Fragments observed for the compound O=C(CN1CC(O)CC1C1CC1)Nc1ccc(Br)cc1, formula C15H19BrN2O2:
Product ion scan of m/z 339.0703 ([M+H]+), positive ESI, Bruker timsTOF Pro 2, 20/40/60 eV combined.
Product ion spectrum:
strong (>30%): 122.0971 140.1073 321.0601 339.0707
medium (5-30%): 77.0397 80.0503 91.0547 93.0581 93.0706 94.0654 95.0857 183.9769 271.0086
weak (<5%): 72.0453 79.0554 108.0812
CCS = 174.1
